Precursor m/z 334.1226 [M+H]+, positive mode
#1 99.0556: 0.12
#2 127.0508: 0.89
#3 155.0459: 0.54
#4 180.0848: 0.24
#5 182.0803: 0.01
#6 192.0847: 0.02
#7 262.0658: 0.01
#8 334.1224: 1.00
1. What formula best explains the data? C16H19N3O3S
2. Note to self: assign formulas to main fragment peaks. 180.0848 C10H14NS+, 155.0459 C6H7N2O3+, 127.0508 C5H7N2O2+, 99.0556 C4H7N2O+
3. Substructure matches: amide, imide, urea, thioether, benzene ring
4. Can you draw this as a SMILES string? CC1CCN(C(=O)CN2C(=O)CN(C)C2=O)c2ccccc2S1
5. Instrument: Bruker timsTOF Pro 2
6. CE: 20 eV
7. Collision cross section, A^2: 170.4
